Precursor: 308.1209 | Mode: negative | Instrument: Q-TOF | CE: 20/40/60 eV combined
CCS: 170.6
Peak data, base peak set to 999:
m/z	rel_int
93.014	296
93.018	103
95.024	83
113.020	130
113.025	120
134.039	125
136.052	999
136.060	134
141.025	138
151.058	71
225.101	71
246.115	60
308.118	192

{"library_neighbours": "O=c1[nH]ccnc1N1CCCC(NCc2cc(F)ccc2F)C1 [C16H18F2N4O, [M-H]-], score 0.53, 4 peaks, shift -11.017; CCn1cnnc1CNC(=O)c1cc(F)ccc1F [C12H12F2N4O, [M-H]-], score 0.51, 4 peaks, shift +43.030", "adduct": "[M-H]-", "candidate_formulas": "C12H21ClF5N (-0.3 ppm), C15H17F2N3O2 (-2.3 ppm), C13H16F5N3 (+5.6 ppm), C11H21FN3O4P (+9.1 ppm), C9H19F4N3O4 (-9.7 ppm); 34 CHNOPSFCl formulas within 10 ppm", "formula": "C15H17F2N3O2", "rdbe": "8", "smiles": "CCC(NC(=O)NCc1cc(C)no1)c1ccc(F)cc1F", "name": "1-[1-(2,4-difluorophenyl)propyl]-3-[(3-methyl-1,2-oxazol-5-yl)methyl]urea"}
